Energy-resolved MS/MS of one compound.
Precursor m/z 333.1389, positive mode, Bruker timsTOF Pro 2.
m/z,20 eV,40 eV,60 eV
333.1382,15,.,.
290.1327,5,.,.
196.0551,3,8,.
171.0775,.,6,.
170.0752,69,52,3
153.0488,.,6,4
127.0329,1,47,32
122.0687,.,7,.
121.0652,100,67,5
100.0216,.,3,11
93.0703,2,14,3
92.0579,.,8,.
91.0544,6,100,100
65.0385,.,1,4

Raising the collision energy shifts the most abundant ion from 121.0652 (C8H9O+) to 91.0544 (C7H7+).
{"adduct": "[M+H]+", "fragments": "170.0752 C7H12N3S+, 127.0329 C5H7N2S+, 121.0652 C8H9O+, 93.0703 C7H9+, 91.0544 C7H7+", "formula": "C16H20N4O2S", "smiles": "COc1ccccc1CNC(=O)N1CCN(c2nccs2)CC1"}
